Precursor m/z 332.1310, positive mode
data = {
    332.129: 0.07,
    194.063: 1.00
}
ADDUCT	[M+H]+
FORMULA	C18H21NO3S
PRECURSOR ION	C18H22NO3S+
FRAGMENTS	194.063 C10H12NOS+
SMILES	COc1cccc(C(=O)c2c(N)sc3c2CCC(C)C3)c1OC
INSTRUMENT	Orbitrap ID-X
COLLISION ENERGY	20% (normalized)
